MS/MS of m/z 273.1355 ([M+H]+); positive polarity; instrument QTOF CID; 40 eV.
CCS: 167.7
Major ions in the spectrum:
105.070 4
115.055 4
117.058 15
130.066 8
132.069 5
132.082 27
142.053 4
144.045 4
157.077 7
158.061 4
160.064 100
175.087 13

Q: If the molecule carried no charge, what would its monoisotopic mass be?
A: 272.1273
Q: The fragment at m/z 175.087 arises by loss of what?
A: C4H6N2O
Q: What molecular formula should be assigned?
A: C14H16N4O2
Q: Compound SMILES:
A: CCc1noc(CNc2cccc3c2CCNC3=O)n1
